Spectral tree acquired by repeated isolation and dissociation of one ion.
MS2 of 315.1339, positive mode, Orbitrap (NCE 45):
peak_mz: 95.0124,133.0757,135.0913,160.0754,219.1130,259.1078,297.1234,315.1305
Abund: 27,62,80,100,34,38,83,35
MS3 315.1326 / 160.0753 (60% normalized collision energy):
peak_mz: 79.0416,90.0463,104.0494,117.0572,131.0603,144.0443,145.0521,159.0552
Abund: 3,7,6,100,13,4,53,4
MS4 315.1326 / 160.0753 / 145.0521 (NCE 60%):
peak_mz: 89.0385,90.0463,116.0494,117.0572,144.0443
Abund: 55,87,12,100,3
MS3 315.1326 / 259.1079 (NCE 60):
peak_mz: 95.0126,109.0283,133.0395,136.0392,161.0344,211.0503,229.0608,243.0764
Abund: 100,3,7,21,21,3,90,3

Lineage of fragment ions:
C17H19N2O4+, minus C7H9NO3 gives C10H10NO+, minus CH3 gives C9H7NO+
C17H19N2O4+, minus C3H4O gives C14H15N2O3+
Which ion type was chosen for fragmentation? [M+H]+. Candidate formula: C17H18N2O4. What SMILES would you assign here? COc1ccc(NC(=O)c2ccco2)cc1N1CCCCC1=O.
